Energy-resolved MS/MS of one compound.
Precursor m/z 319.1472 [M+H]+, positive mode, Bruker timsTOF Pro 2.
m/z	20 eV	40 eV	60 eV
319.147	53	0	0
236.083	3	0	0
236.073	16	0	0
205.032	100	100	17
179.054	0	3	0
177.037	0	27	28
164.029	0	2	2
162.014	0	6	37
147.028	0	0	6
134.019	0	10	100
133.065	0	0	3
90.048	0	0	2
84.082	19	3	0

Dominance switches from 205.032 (C11H9O2S+) to 134.019 (C8H6S+) across the collision energy range.
Q: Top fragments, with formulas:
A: 236.073 C12H14NO2S+, 205.032 C11H9O2S+, 177.037 C10H9OS+, 162.014 C9H6OS+, 134.019 C8H6S+, 84.082 C5H10N+
Q: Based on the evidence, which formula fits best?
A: C17H22N2O2S
Q: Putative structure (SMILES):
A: COc1ccc2sc(C(=O)N(C)C3CCNCC3)c(C)c2c1
